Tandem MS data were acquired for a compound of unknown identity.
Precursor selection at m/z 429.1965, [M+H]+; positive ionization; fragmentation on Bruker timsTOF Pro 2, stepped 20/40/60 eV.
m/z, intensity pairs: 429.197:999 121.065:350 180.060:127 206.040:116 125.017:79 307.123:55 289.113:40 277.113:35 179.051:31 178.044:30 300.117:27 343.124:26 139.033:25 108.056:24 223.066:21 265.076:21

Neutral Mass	428.1882
Precursor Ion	C22H29N4O3S+
Fragments	206.040 C9H8N3OS+; 180.060 C8H10N3S+; 121.065 C8H9O+
Diagnostic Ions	121.065 = methoxybenzyl
Formula	C22H28N4O3S
Rdbe	11
Groups	amide, alcohol, methoxy, benzene ring, pyrazole, thiazole
Smiles	COc1ccc(CN(C(=O)c2sc(-c3cnn(C)c3)nc2C)C(CO)C(C)C)cc1
